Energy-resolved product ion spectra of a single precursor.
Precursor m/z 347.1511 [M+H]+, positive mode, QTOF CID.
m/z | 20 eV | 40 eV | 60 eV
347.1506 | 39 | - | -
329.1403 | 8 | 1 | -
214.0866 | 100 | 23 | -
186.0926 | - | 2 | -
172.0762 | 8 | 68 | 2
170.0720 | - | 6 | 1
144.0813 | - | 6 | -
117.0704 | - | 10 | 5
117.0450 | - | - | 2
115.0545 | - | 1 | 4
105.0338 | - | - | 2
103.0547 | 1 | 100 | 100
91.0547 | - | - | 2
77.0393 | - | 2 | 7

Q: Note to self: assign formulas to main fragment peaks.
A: 214.0866 C13H12NO2+; 172.0762 C11H10NO+
Q: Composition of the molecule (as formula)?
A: C20H18N4O2
Q: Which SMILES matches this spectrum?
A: c12ccc(NC(=O)CCc3nc(C)c(-c4ccccc4)o3)cc1n[nH]c2
Q: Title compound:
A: N-(2H-indazol-6-yl)-3-(4-methyl-5-phenyl-1,3-oxazol-2-yl)propanamide
